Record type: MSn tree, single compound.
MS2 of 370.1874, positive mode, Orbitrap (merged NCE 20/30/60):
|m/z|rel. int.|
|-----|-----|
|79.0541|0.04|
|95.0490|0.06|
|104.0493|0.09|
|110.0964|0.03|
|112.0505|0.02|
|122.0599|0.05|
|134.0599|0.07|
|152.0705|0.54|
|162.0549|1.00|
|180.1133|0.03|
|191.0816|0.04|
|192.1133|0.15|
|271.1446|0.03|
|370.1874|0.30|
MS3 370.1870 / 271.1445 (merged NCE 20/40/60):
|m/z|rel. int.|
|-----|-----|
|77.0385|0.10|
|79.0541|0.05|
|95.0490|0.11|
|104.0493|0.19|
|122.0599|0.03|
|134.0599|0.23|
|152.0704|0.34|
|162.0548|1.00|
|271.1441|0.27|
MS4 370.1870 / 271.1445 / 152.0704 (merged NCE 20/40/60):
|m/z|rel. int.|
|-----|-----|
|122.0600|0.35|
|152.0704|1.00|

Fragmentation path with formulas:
C19H24N5O3+, minus C3H5N3O gives C16H19N2O2+
1. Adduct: [M+H]+
2. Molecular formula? C19H23N5O3
3. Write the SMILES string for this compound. n1(C)c(C2C(C3CC3)CCN2C(=O)c2cnc3c(c2)CCOC3)n[nH]c1=O
